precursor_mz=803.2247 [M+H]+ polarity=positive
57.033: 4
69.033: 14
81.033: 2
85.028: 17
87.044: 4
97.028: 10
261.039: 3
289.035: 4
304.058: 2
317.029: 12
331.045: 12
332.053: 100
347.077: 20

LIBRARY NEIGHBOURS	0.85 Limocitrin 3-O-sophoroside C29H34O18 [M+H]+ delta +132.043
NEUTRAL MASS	802.2168
FORMULA	C34H42O22
NP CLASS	Shikimates and Phenylpropanoids; Flavonoids; Flavonols
NAME	3-O-[b-D-Apiofuranosyl-(1-2)-[b-D-glucopyranosyl-(
SMILES	COc1cc(-c2oc3cc(O)c(OC)c(O)c3c(=O)c2OC2OC(COC3OC(CO)C(O)C(O)C3O)C(O)C(O)C2OC2OCC(O)(CO)C2O)ccc1O
REPORTED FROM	Spinacia oleracea
INSTRUMENT	Orbitrap ID-X
COLLISION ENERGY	60% (normalized)
